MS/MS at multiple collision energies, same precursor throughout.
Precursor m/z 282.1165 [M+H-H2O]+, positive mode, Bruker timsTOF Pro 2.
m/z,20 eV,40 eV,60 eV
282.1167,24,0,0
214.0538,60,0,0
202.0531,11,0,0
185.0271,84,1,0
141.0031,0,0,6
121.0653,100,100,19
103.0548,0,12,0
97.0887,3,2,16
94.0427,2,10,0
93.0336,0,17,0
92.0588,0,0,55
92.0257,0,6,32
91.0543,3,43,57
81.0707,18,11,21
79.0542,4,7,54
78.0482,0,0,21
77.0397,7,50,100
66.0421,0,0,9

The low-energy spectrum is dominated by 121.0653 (C8H9O+), the high-energy spectrum by 77.0397 (C6H5+).
1. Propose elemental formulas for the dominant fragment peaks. 214.0538 C9H12NO3S+; 202.0531 C8H12NO3S+; 185.0271 C8H9O3S+; 121.0653 C8H9O+; 103.0548 C8H7+; 97.0887 C6H11N+; 94.0427 C6H6O+; 93.0336 C6H5O+
2. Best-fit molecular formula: C14H21NO4S
3. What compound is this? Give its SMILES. CCOc1cccc(S(=O)(=O)NCC2CCCC2O)c1
4. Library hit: 3-ethoxy-N-{[(1R,2S)-2-hydroxycyclopentyl]methyl}benzene-1-sulfonamide
